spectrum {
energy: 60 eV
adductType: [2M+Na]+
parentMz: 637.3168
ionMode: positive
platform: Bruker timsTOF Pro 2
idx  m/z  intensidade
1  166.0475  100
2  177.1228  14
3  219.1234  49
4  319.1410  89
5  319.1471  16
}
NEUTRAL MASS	307.1644
FORMULA	C14H21N5O3
FRAGMENTS	166.0475 C6H9NNaO3+
SMILES	OC(=O)C(CC)CNC(=O)N1CCN(c2ncccn2)CC1
